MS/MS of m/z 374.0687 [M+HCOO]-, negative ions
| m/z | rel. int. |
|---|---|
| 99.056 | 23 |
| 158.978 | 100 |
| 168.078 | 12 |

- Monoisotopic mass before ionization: 329.0698
- Which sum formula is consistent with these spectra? C14H17Cl2N3O2
- MS2 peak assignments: 168.078 C7H10N3O2-, 158.978 C7H5Cl2-, 99.056 C4H7N2O-
- What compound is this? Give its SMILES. CC(Cc1ccc(Cl)cc1Cl)NC(=O)N1CCNC(=O)C1
- Which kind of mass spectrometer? Bruker timsTOF Pro 2
- Energy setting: 40 eV
- CCS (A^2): 181.5
